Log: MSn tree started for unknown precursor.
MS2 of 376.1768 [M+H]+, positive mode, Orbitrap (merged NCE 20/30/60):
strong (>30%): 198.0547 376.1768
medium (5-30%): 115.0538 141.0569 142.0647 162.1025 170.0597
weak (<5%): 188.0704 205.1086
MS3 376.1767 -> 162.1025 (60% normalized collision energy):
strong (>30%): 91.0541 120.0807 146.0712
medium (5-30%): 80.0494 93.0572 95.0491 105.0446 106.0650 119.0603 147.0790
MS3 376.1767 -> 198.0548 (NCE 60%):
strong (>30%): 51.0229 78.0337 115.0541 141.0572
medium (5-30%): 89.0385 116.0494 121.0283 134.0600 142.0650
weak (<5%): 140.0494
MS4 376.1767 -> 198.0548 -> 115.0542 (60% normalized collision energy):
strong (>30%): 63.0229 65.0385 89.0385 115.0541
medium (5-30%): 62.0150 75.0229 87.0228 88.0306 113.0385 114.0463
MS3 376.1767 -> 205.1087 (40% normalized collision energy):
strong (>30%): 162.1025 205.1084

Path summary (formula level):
C21H22N5O2+ -(C12H10N2O2)-> C9H12N3+
C21H22N5O2+ -(C9H14N4)-> C12H8NO2+
C21H22N5O2+ -(C11H9NO)-> C10H13N4O+
FORMULA	C21H21N5O2
SMILES	c1(Oc2cccnc2)ccc(C(=O)N2CCCC(c3ccnc(N)n3)C2)cc1
